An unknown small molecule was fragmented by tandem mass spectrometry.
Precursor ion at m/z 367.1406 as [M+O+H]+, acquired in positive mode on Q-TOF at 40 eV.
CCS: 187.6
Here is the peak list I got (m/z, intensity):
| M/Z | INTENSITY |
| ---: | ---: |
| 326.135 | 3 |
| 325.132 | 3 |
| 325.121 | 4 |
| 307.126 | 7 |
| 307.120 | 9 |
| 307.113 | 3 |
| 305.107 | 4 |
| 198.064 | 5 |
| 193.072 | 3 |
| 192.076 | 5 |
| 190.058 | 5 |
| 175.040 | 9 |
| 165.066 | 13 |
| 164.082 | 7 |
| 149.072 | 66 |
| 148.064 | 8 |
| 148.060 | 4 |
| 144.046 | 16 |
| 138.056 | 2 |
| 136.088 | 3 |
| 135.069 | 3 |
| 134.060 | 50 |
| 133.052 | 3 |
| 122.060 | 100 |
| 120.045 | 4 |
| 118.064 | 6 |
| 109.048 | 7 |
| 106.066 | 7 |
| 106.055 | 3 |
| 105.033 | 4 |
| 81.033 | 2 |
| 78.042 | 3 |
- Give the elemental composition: C19H18N4O3
- What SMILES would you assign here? COc1ccc(Cc2noc(C3Cc4ccccc4N3C(C)=O)n2)cn1
